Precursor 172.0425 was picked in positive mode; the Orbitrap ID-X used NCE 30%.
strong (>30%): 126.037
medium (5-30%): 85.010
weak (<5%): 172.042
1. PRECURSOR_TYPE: [M+H]+
2. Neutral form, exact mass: 171.0354
3. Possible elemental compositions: C7H9NO2S (-1.0 ppm), C5H3F2N5 (-2.5 ppm)
4. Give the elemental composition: C7H9NO2S
5. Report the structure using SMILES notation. O=C(O)Cc1nc(C)sc1C
